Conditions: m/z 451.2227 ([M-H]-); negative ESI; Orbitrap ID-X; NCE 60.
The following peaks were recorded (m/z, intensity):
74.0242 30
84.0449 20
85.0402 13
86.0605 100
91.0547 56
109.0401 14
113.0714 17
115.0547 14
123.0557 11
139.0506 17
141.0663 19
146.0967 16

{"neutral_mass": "452.2311", "precursor_ion": "C26H31N2O5-", "fragments": "146.0967 C10H12N-; 141.0663 C6H9N2O2-; 139.0506 C6H7N2O2-; 113.0714 C5H9N2O-; 91.0547 C7H7-; 86.0605 C4H8NO-; 84.0449 C4H6NO-; 74.0242 C2H4NO2-", "diagnostic_ions": "74.0242 = glycinate", "formula": "C26H32N2O5", "rdbe": "12", "class": "Peptoid-peptide hybrids", "groups": "carboxylic acid, ester, amide, secondary amine, benzene ring", "smiles": "CCOC(=O)C(CCc1ccccc1)NC(C)C(=O)N(CC(=O)O)C1Cc2ccccc2C1", "name": "Delapril"}
